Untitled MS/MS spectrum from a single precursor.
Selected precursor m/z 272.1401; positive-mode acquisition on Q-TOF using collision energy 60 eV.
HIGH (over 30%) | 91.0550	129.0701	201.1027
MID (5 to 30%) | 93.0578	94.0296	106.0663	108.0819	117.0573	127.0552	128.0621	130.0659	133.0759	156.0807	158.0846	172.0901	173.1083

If [M+H]+ is correct, the neutral compound is 272.1401 - 1.0073 = 271.1328 Da.
Candidate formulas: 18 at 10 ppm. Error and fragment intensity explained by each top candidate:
C15H17N3O2 +2.8 ppm, 100%
C13H22NO3P -3.3 ppm, 74%
C14H22ClNO2 -4.0 ppm, 67%
C10H18ClN7 +5.9 ppm, 71%
C8H14FN9O +8.4 ppm, 100%
Equal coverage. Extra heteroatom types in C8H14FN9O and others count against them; C15H17N3O2 stands (+2.8 ppm, RDBE 9).
Assign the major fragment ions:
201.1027 C12H13N2O+, loss of C3H5NO
173.1083 C11H13N2+, loss of C4H5NO2
158.0846 C10H10N2+, loss of C5H8NO2
94.0296 C5H4NO+, loss of C10H14N2O
91.0550 C7H7+, loss of C8H11N3O2
Substructures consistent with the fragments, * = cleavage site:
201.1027 *n1nc(-c2ccc(C)cc2)c(C)cc1=O
91.0550 *c1ccc(C)cc1
Our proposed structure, Cc1ccc(-c2nn(CCC(N)=O)c(=O)cc2C)cc1, matches the formula C15H17N3O2.
